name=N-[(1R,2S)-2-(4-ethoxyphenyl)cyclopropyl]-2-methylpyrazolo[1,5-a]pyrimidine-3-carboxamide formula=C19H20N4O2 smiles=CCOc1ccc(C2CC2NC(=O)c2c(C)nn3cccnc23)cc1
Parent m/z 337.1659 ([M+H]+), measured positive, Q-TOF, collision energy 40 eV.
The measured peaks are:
| m/z | rel. int. | ion |
|---|---|---|
| 160.0512 | 999 | C8H6N3O+ |
| 133.0651 | 103 | C9H9O+ |
| 132.0559 | 62 | C7H6N3+ |
| 105.0705 | 30 | C8H9+ |
| 105.0451 | 70 |  |
